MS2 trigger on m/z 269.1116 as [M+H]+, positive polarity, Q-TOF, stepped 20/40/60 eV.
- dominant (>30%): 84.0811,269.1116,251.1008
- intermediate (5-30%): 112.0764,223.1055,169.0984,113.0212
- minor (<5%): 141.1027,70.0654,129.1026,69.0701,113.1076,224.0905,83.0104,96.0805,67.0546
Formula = C10H15F3N2O3
Smiles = O=C(COCC(F)(F)F)NC1CCCCNC1=O
